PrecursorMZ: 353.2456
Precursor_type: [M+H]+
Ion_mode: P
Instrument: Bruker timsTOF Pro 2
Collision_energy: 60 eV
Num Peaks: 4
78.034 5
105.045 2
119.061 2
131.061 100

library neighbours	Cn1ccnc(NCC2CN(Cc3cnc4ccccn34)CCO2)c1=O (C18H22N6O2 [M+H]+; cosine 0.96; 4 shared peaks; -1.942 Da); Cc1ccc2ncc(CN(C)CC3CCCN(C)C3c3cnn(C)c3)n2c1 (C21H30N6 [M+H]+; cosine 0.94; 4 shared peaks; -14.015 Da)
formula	C20H28N6
groups	tertiary amine; pyridine; piperidine; imidazole; pyrazole
smiles	CN(Cc1cnc2ccccn12)CC1CCCN(C)C1c1cnn(C)c1
